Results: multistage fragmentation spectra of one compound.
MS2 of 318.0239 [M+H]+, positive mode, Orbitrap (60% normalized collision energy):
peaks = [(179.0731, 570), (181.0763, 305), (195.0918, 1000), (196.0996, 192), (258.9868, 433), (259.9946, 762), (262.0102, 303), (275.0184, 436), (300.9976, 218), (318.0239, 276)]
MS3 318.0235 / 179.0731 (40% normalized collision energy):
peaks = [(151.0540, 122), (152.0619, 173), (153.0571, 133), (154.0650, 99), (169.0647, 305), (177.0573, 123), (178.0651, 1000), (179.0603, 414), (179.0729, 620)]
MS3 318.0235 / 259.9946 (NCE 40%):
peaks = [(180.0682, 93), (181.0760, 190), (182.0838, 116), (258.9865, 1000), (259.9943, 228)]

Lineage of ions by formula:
C14H13BrN3O+, minus CH4BrN2O gives C13H9N+
C14H13BrN3O+, minus C2H4NO gives C12H9BrN2+
- Which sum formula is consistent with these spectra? C14H12BrN3O
- Proposed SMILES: C1(=O)NCCc2cc(-c3cc(Br)cnc3N)ccc21
